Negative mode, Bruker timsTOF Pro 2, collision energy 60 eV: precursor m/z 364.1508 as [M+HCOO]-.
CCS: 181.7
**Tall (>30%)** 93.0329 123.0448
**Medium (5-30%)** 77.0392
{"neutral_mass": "319.1532", "formula": "C16H21N3O4", "smiles": "OCc1cccc(OCc2cn(CC3(O)CCCOC3)nn2)c1"}
